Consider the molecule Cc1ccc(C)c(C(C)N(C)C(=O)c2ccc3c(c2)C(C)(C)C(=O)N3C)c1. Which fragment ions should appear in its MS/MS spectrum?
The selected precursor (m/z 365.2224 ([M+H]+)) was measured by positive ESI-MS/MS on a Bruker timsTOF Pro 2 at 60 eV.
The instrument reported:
91.0549 / 29 (C7H7+)
105.0704 / 67 (C8H9+)
115.0546 / 22 (C9H7+)
117.0703 / 24 (C9H9+)
118.0764 / 22 (C9H10+)
131.0861 / 37 (C10H11+)
133.1016 / 100 (C10H13+)
148.1128 / 22 (C10H14N+)
159.0681 / 20 (C10H9NO+)
174.0918 / 26 (C11H12NO+)
187.0634 / 21 (C11H9NO2+)
202.0871 / 44 (C12H12NO2+)
